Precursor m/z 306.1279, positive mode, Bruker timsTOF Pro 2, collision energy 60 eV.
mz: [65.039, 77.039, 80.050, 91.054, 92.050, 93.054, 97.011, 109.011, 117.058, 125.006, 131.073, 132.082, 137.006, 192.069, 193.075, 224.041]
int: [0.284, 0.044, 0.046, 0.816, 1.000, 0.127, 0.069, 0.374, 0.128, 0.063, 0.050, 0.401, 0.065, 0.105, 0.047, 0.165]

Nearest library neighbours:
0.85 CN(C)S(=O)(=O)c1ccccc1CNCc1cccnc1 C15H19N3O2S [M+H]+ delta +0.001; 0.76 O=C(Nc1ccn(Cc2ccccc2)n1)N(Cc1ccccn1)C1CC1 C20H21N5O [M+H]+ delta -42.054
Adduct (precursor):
[M+H]+
Which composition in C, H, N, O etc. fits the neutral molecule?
C15H19N3O2S
Product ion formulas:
117.058 C8H7N+, 109.011 C6H5S+, 97.011 C5H5S+, 92.050 C6H6N+, 91.054 C7H7+
Diagnostic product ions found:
91.054 = benzyl/tropylium, 77.039 = phenyl
Detected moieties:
secondary amine; sulfonamide; benzene ring; pyridine
SMILES:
CN(C)S(=O)(=O)c1ccccc1CNCc1ccccn1
